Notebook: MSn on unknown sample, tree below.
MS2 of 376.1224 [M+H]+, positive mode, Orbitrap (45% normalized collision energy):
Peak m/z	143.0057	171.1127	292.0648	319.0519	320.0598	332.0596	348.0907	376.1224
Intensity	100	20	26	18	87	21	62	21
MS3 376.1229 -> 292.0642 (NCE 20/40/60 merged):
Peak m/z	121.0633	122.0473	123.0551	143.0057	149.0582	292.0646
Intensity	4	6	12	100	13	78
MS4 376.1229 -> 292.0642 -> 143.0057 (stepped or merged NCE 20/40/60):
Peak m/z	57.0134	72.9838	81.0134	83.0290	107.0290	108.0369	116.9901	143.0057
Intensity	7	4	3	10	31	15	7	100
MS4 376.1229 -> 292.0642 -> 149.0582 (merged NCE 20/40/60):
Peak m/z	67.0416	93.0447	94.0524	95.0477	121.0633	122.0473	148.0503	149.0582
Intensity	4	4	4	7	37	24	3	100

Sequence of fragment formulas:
C19H20ClFN3O2+ -(C5H8O)-> C14H12ClFN3O+ -(C7H7N3O)-> C7H5ClF+
1. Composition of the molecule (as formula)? C19H19ClFN3O2
2. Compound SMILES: Fc1cccc(Cl)c1CNc1ncnc2cc(OCC)c(OCC)cc12
3. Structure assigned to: N-(2-chloro-6-fluorobenzyl)-6,7-diethoxyquinazolin-4-amine
